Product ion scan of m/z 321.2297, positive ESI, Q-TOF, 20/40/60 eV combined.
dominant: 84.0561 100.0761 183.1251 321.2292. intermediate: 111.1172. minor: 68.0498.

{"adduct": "[M+H]+", "precursor_ion": "C17H29N4O2+", "formula": "C17H28N4O2", "rdbe": "6", "smiles": "COC1CC(c2nncn2C)N(C(=O)C2CCC(C)(C)CC2)C1", "name": "3-[(2S,4R)-1-(4,4-dimethylcyclohexanecarbonyl)-4-methoxypyrrolidin-2-yl]-4-methyl-4H-1,2,4-triazole"}
